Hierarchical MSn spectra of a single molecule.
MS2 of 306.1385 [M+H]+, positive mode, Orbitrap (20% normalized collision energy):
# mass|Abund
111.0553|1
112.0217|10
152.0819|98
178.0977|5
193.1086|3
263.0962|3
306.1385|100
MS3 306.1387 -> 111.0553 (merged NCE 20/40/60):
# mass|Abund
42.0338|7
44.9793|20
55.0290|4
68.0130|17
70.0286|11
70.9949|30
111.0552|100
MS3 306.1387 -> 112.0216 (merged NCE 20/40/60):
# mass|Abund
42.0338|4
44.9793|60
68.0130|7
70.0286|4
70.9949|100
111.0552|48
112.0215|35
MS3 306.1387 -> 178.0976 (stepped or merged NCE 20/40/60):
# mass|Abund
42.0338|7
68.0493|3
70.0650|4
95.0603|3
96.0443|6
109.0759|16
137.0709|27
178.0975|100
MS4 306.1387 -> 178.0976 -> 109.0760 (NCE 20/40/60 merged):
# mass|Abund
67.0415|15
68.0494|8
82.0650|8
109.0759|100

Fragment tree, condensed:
C14H20N5OS+ -(C9H13N3S)-> C5H7N2O+
C14H20N5OS+ -(C9H14N4O)-> C5H6NS+
C14H20N5OS+ -(C5H8N2S)-> C9H12N3O+
Formula: C14H19N5OS
Smiles: COc1cc(N2CCN(Cc3csc(C)n3)CC2)ncn1
